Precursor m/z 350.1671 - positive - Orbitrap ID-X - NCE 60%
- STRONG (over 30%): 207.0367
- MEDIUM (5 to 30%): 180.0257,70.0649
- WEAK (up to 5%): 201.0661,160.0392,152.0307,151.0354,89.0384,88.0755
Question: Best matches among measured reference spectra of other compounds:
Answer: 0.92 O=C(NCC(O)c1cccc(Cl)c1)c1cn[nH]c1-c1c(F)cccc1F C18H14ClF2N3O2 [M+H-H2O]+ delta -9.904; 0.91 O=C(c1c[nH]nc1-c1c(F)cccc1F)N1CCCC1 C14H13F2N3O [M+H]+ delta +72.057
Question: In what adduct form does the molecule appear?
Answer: [M+H]+
Question: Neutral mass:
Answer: 349.1602
Question: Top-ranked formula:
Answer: C18H21F2N3O2
Question: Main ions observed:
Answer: 207.0367 C10H5F2N2O+, 70.0649 C4H8N+
Question: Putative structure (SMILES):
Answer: CC1(O)CN(C(=O)c2cn(C(C)(C)C)nc2-c2ccc(F)cc2F)C1
Question: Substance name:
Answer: 1-[1-tert-butyl-3-(2,4-difluorophenyl)-1H-pyrazole-4-carbonyl]-3-methylazetidin-3-ol
